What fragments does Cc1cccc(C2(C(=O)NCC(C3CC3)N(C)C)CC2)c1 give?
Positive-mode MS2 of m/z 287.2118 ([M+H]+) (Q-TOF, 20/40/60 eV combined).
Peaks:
peak_mz,norm. int. [%]
91.0548,35
115.0547,14
116.0626,21
129.0705,9
131.0863,100
159.0808,22
242.1545,69
287.2121,24
Ion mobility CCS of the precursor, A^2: 174.2
